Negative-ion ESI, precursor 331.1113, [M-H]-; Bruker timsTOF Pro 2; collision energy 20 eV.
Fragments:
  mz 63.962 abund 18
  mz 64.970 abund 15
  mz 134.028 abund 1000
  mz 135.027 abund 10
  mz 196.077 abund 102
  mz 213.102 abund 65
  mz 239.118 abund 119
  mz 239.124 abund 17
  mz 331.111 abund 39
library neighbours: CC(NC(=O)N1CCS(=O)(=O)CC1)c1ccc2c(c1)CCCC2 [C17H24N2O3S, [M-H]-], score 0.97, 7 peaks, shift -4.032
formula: C17H20N2O3S
fragments: 239.118 C15H15N2O-, 213.102 C13H13N2O-, 196.077 C13H10NO-, 134.028 C4H8NO2S-
rdbe: 9
smiles: CC(NC(=O)N1CCS(=O)(=O)CC1)c1cccc2ccccc12
name: N-[1-(naphthalen-1-yl)ethyl]-1,1-dioxo-1lambda6-thiomorpholine-4-carboxamide
